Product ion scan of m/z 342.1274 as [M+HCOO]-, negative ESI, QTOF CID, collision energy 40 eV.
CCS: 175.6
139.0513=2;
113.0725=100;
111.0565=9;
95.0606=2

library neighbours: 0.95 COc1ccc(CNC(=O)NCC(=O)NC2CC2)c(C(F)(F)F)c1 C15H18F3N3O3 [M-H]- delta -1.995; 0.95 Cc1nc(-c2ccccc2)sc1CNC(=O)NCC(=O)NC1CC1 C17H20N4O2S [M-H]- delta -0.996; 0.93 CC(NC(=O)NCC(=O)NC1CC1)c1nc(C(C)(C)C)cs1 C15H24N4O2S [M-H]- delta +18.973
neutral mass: 297.1289
formula: C14H17F2N3O2
rdbe: 7
smiles: O=C(CNC(=O)NCCc1cccc(F)c1F)NC1CC1
